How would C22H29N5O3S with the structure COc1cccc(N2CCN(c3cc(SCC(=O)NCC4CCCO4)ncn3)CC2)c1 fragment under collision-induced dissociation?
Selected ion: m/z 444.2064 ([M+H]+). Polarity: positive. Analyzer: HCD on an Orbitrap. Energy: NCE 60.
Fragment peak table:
125.0166(0.10)
150.0911(0.11)
153.0112(0.20)
162.0912(0.20)
166.0431(0.73)
174.0907(0.11)
192.0589(0.10)
194.0379(0.18)
242.1285(0.10)
315.1274(1.00)
343.1222(0.98)
